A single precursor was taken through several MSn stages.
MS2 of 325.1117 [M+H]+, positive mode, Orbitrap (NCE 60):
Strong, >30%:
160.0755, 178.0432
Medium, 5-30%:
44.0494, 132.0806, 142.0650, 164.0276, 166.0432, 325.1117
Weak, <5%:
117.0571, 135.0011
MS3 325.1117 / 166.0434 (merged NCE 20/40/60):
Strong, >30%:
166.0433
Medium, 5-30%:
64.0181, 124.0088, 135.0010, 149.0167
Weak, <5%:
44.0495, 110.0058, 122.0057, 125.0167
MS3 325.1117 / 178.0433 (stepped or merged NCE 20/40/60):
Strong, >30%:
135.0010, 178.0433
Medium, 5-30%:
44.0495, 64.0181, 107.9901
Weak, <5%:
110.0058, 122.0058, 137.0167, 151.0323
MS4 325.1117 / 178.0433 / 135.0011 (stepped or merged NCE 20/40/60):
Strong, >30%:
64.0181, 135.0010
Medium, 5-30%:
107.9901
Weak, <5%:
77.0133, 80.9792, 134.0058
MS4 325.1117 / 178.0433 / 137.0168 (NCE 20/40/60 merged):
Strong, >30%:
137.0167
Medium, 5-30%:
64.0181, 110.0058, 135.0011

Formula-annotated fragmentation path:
C17H17N4OS+, minus C10H9NO gives C7H8N3S+
C17H17N4OS+, minus C9H9NO gives C8H8N3S+, minus C2H5N gives C6H3N2S+
C17H17N4OS+, minus C9H9NO gives C8H8N3S+, minus C2H3N gives C6H5N2S+
Q: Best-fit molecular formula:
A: C17H16N4OS
Q: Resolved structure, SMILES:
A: O=c1cccc2n1CC1CC2CN(c2ncnc3ccsc23)C1
